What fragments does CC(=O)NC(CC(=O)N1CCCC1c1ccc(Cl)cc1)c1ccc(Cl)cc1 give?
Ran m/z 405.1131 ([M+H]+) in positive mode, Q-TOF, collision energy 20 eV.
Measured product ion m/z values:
140.0268 = 5,
165.0107 = 18,
165.0475 = 26,
180.0583 = 33,
182.0634 = 100,
183.0771 = 7,
208.0531 = 81,
224.0481 = 52,
224.0844 = 2,
346.0774 = 34,
363.1030 = 4,
405.1146 = 57
